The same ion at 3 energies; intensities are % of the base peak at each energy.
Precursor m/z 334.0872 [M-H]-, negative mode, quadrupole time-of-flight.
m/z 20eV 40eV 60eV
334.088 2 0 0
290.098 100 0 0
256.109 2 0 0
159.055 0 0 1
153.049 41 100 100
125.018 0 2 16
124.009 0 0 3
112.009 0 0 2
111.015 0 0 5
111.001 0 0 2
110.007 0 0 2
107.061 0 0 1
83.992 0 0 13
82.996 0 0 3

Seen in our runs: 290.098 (C14H16N3O2S-) tops the low-energy scan, 153.049 (C7H9N2S-) tops the high-energy scan.
Q: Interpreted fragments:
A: 290.098 C14H16N3O2S-; 153.049 C7H9N2S-; 125.018 C5H5N2S-; 83.992 C3H2NS-
Q: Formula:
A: C15H17N3O4S
Q: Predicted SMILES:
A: O=C(Cc1c(C)noc1C)N1CCCC1c1nc(C(=O)O)cs1
